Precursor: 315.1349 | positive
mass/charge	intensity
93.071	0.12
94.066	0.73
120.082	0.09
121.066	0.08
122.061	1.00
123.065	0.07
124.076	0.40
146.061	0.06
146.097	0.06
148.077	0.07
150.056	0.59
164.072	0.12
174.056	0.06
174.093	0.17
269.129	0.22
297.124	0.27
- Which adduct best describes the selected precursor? [M+H]+
- Formulas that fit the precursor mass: C18H14N6 (-1.2 ppm), C17H18N2O4 (+3.1 ppm), C12H24FO6P (-5.8 ppm), C22H18O2 (-9.7 ppm); 48 CHNOPSFCl formulas within 10 ppm
- What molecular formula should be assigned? C17H18N2O4
- Note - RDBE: 10
- Resolved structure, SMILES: C(=O)(O)c1cc(NC(=O)c2oc(C3CC3)nc2C)c(C)cc1C
- MS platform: Bruker timsTOF Pro 2
- Energy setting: 40 eV
- Collision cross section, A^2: 172.9
